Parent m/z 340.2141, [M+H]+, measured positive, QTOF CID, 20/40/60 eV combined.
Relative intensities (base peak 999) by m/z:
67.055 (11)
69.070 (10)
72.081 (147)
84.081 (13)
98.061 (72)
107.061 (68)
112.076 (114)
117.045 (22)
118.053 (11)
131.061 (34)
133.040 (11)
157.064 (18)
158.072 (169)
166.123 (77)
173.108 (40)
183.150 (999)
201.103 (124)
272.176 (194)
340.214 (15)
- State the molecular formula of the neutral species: C19H25N5O
- Structure, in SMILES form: C1(C(=O)N2CCCC2)CCC(NC(c2cccnc2)c2ncc[nH]2)C1
